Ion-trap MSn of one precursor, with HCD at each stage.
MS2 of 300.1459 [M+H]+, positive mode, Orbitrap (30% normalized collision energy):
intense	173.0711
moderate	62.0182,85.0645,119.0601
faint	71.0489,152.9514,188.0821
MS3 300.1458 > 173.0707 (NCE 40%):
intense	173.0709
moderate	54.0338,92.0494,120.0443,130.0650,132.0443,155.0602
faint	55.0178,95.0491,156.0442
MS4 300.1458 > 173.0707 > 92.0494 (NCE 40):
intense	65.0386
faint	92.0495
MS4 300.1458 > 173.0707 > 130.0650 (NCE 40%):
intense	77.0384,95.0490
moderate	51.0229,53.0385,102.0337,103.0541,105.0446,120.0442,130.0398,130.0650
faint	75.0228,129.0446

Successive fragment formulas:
C15H18N5O2+ -(C5H9N3O)-> C10H9N2O+ -(CHNO)-> C9H8N+
State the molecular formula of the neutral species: C15H17N5O2. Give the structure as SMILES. CC(O)Cc1cn(CCc2nc3ccccc3c(=O)[nH]2)nn1. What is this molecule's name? 2-{2-[4-(2-hydroxypropyl)-1H-1,2,3-triazol-1-yl]ethyl}-3,4-dihydroquinazolin-4-one.
